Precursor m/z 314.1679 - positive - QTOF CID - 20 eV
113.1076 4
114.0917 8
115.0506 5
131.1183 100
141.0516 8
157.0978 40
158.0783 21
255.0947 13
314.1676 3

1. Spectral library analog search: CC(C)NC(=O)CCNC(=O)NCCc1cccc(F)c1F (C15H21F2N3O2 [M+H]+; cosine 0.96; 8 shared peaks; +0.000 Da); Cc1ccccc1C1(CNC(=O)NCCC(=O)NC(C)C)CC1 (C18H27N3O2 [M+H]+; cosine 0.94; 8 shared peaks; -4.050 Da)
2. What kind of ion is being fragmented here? [M+H]+
3. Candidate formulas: C15H21F2N3O2 (+1.4 ppm), C21H19N3 (+8.7 ppm), C12H25F2N3O2S (-9.4 ppm); 26 CHNOPSFCl formulas within 10 ppm
4. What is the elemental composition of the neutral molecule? C15H21F2N3O2
5. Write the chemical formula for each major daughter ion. 255.0947 C12H13F2N2O2+, 158.0783 C8H10F2N+, 157.0978 C7H13N2O2+, 131.1183 C6H15N2O+, 114.0917 C6H12NO+
6. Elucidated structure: CC(C)NC(=O)CCNC(=O)NCCc1ccc(F)cc1F
7. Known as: 3-({[2-(2,4-difluorophenyl)ethyl]carbamoyl}amino)-N-(propan-2-yl)propanamide
